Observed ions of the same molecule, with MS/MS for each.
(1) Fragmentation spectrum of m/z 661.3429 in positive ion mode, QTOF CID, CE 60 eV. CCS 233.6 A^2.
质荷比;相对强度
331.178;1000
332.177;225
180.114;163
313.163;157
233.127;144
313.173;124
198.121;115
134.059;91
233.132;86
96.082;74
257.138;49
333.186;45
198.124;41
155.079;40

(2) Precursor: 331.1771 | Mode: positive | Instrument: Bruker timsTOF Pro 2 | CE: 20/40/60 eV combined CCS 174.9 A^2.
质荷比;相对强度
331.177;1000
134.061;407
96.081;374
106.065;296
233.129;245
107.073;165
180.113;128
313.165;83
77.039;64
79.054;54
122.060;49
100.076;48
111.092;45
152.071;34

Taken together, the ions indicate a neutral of 330.1678 from 661.3429 as [2M+H]+, 330.1698 from 331.1771 as [M+H]+.
Question: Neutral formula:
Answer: C17H22N4O3
Question: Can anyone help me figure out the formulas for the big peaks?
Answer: from the [2M+H]+ precursor, 331.178 C17H23N4O3+; 198.124 C9H16N3O2+; 180.114 C9H14N3O+; 134.059 C8H8NO+; 96.082 C6H10N+
Question: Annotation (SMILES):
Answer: Cc1ccc(CC(=O)N2CCCC(O)(Cc3nc(C)no3)C2)cn1
